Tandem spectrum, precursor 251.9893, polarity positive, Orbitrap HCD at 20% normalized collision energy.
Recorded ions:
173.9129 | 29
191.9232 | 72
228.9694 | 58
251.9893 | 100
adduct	[M+Na]+
formula	C5H12NO3PS2
precursor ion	C5H12NNaO3PS2+
